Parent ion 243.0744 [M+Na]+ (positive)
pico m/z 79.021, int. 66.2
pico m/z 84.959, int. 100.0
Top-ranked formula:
C11H12N2O3
Formula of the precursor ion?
C11H12N2NaO3+
Which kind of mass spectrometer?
Orbitrap ID-X
Collision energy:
NCE 30%
